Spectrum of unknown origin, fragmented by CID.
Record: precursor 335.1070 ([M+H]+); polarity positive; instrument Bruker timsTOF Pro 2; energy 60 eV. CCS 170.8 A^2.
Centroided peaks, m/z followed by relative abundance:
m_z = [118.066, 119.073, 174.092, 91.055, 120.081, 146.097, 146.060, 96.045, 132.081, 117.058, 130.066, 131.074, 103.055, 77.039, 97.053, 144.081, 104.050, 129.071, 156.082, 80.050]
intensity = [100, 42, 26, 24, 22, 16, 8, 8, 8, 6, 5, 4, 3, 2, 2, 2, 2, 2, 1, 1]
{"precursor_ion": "C16H19N2O4S+", "fragments": "174.092 C11H12NO+; 119.073 C8H9N+; 118.066 C8H8N+", "diagnostic_ions": "91.055 = benzyl/tropylium", "formula": "C16H18N2O4S", "rdbe": "9", "smiles": "O=S(=O)(Cc1cc(C)on1)C(C)C(=O)N1CCc2ccccc21"}
